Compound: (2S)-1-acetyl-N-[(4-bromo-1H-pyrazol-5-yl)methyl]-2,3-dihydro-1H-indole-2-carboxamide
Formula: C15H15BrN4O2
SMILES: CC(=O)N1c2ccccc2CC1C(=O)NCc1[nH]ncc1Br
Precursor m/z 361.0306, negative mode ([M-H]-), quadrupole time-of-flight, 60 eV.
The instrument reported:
65.015	3
78.919	20
116.050	100
141.045	6
143.061	8
144.045	29
144.941	43
161.073	17
173.968	8
174.951	2
